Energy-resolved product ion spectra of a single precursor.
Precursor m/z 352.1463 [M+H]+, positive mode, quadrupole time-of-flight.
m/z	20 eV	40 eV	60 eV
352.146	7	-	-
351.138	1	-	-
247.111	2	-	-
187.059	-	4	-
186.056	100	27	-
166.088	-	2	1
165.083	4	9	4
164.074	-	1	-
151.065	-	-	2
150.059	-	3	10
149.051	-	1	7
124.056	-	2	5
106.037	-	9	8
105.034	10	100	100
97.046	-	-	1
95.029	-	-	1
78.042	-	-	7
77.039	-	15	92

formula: C20H18FN3O2
smiles: c1(-c2ccccc2)onc(C)c1C(=O)N1CCN(C)c2ccc(F)cc21
